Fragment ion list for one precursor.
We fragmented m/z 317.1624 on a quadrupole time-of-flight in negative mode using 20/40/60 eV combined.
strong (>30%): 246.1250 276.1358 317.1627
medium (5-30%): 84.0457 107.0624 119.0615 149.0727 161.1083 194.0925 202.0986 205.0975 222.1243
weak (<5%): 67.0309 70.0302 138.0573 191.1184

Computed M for [M-H]-: 317.1624 + 1.0073 = 318.1697
Mass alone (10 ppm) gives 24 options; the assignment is C16H22N4O3, error +1.5 ppm, RDBE 8.
My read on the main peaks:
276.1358 C14H18N3O3-, loss of acetonitrile (C2H3N)
222.1243 C11H16N3O2-, loss of C5H5NO
205.0975 C11H13N2O2-, loss of C5H8N2O
202.0986 C11H12N3O-, loss of C5H9NO2
161.1083 C10H13N2-, loss of C6H8N2O3
149.0727 C8H9N2O-, loss of C8H12N2O2
119.0615 C7H7N2-, loss of C9H14N2O3
107.0624 C6H7N2-, loss of C10H14N2O3
84.0457 C4H6NO-, loss of C12H15N3O2
Cleavage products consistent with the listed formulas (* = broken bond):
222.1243 *NC(=O)C1CCOC1c1ccnn1C(C)C
205.0975 *C(=O)C1CCOC1c1ccnn1C(C)C
149.0727 *COC(*)c1ccnn1C(C)C
119.0615 *C(*)c1ccnn1C(C)C
The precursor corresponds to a C16H22N4O3 species with structure Cc1cc(CNC(=O)C2CCOC2c2ccnn2C(C)C)on1.
